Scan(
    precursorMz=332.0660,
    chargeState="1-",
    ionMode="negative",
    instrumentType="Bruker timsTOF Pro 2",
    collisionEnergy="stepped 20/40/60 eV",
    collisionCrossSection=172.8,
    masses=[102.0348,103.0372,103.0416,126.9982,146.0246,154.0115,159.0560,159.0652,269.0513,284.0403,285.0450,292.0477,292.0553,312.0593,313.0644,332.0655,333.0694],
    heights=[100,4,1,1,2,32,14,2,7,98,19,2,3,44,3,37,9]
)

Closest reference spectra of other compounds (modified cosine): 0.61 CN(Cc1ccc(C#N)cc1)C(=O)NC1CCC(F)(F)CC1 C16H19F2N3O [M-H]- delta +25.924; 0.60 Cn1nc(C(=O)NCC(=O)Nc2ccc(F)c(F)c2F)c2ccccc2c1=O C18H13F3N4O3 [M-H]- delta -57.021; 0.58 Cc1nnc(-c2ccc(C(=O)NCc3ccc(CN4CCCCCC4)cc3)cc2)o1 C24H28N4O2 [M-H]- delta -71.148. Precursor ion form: [M-H]-. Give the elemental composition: C16H10F3N3O2. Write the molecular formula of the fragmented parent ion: C16H9F3N3O2-. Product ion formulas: 312.0593 C16H8F2N3O2-; 292.0553 C16H7FN3O2-; 284.0403 C15H6F2N2O2-; 159.0560 C9H7N2O-; 154.0115 C7H2F2NO-. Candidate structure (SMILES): Cn1nc(C(=O)Nc2ccc(F)c(F)c2F)c2ccccc2c1=O.
